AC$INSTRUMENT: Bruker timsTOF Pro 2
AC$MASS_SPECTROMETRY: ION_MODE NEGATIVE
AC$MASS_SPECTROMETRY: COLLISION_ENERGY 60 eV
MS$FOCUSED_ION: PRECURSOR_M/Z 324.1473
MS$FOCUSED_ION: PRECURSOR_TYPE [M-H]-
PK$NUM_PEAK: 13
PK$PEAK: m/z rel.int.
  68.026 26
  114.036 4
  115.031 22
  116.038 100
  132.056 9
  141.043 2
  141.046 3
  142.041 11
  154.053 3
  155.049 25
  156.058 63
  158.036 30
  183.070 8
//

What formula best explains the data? C17H19N5O2. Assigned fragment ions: 142.041 C8H4N3-; 68.026 C2H2N3-. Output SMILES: CCC(CC)c1cc(C(=O)Nc2cccc(-n3cnnc3)c2)on1. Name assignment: 3-(pentan-3-yl)-N-[3-(4H-1,2,4-triazol-4-yl)phenyl]-1,2-oxazole-5-carboxamide.
